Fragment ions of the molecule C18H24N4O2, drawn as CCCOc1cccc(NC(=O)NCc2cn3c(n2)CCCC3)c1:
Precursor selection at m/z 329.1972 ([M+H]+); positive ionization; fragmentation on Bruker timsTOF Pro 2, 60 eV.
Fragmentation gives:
94.0525:6[C5H6N2+] 107.0604:7[C6H7N2+] 108.0808:4[C7H10N+] 118.0660:5[C8H8N+] 119.0612:13[C7H7N2+] 120.0682:9[C7H8N2+] 135.0924:100[C8H11N2+] 145.0768:22[C9H9N2+]
CCS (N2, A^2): 191.6
